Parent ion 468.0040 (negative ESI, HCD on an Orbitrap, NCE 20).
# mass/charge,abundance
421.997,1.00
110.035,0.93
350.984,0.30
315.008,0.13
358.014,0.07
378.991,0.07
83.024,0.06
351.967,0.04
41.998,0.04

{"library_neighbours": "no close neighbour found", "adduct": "[M+HCOO]-", "formula": "C17H12Cl3N5O2", "fragments": "421.997 C17H11Cl3N5O2-; 378.991 C16H10Cl3N4O-; 350.984 C17H5Cl2N4O-; 110.035 C4H4N3O-; 41.998 CNO-", "diagnostic_ions": "41.998 = cyanate", "smiles": "NC(=O)c1nnn(Cc2cc(Cl)c(C(=O)c3ccc(Cl)cc3)c(Cl)c2)c1N", "name": "Carboxyamidotriazole"}
